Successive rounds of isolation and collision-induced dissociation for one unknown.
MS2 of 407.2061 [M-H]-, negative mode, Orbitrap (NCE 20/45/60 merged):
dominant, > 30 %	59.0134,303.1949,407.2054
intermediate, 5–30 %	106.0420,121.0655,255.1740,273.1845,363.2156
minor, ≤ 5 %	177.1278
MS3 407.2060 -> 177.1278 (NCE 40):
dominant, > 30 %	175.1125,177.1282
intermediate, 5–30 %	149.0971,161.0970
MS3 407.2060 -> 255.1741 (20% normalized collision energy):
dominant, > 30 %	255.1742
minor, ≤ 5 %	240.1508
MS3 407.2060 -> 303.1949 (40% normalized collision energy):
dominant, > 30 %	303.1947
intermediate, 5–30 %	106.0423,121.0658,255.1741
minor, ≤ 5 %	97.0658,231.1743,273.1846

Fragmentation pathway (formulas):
C22H31O7- -(C10H14O6)-> C12H17O-
C22H31O7- -(C4H8O6)-> C18H23O-
C22H31O7- -(C3H4O4)-> C19H27O3-
{"formula": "C22H32O7", "class": "Organoheterocyclic compounds > Naphthofurans", "smiles": "CC(=O)OC1C(O)C2C(C)C3=CC(=O)OC3(O)CC2C2(C)CCCC(C)(CO)C12"}
